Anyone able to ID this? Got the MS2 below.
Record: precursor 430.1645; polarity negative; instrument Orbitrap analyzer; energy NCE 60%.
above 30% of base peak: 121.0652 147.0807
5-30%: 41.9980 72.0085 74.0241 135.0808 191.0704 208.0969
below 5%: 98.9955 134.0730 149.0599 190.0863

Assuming [M-H]-, what neutral mass results? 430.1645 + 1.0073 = 431.1718 Da.
71 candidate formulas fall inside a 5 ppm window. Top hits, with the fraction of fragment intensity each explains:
C19H22FN7O4 +0.1 ppm, 100%
C21H25F4NO4 -0.5 ppm, 100%
C20H26N5O4P -1.1 ppm, 100%
C21H26ClN5O3 -1.5 ppm, 100%
C26H25NO5 -3.5 ppm, 100%
Coverage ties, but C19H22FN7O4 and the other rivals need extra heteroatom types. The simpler C26H25NO5 is right (-3.5 ppm; RDBE 15).
Which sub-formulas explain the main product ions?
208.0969 C11H14NO3-, loss of C15H10O2
147.0807 C10H11O-, loss of C16H13NO4
135.0808 C9H11O-, loss of C17H13NO4
121.0652 C8H9O-, loss of C18H15NO4
72.0085 C2H2NO2-, loss of C24H22O3
Identified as Fmoc-D-2,6-Dimethyltyrosine (C26H25NO5); SMILES: c1c(O)cc(C)c(CC(NC(=O)OCC2c3ccccc3-c3ccccc32)C(=O)O)c1C
A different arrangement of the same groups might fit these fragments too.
